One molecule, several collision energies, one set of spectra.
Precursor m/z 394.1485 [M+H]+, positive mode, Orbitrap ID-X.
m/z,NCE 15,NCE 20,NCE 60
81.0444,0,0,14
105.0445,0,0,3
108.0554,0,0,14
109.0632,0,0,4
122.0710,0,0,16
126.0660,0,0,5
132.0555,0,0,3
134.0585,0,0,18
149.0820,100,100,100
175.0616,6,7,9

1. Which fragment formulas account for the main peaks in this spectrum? 149.0820 C7H9N4+, 134.0585 C6H6N4+
2. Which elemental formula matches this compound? C18H18F3N5O2
3. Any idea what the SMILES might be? Cc1cc2nccc(NC(=O)NCc3ccc(COCC(F)(F)F)cc3)n2n1
